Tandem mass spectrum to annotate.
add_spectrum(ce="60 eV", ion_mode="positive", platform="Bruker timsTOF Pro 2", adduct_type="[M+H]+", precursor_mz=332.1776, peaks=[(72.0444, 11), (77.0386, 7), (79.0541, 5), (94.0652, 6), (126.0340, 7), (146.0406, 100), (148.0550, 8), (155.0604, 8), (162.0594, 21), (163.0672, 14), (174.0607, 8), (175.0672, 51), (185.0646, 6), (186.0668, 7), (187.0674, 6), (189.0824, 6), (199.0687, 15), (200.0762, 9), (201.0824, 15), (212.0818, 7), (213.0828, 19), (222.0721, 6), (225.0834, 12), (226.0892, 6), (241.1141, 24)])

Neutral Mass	331.1696
Precursor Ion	C18H23FN3O2+
Fragments	241.1141 C15H14FN2+, 213.0828 C13H10FN2+, 201.0824 C12H10FN2+, 199.0687 C12H8FN2+, 175.0672 C10H8FN2+, 163.0672 C9H8FN2+, 162.0594 C9H7FN2+, 146.0406 C9H5FN+
Formula	C18H22FN3O2
Rdbe	9
Groups	amide, alcohol, aniline nitrogen, benzene ring, pyridine, piperidine, aryl fluoride
Smiles	CN(C)C(=O)CC1(O)CCCN(c2nccc3ccc(F)cc23)C1
